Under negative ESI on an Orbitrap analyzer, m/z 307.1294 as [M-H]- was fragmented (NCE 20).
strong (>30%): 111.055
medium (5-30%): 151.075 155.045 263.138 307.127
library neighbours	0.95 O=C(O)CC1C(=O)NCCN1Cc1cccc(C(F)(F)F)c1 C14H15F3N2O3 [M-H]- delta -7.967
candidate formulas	C13H22F2N2O2S (-1.1 ppm), C15H20N2O5 (-1.8 ppm), C16H24N2S2 (-4.6 ppm); 14 CHNOPSFCl formulas within 5 ppm
formula	C15H20N2O5
precursor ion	C15H19N2O5-
smiles	COc1cc(CN2CCNC(=O)C2CC(=O)O)cc(OC)c1
